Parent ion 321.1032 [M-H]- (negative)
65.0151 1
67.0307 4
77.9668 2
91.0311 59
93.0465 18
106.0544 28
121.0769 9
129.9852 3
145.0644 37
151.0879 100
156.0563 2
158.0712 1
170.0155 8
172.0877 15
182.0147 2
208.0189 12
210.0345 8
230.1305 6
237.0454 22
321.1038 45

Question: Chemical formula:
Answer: C14H18N4O3S
Question: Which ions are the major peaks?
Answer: 151.0879 C8H11N2O-; 106.0544 C6H6N2-; 91.0311 C5H3N2-
Question: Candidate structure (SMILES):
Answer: Cc1cccc(NS(=O)(=O)c2cnn(C3CCOCC3)c2)n1
Question: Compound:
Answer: N-(6-methylpyridin-2-yl)-1-(oxan-4-yl)-1H-pyrazole-4-sulfonamide
Question: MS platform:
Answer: Bruker timsTOF Pro 2
Question: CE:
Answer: 40 eV
Question: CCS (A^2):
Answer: 178.5
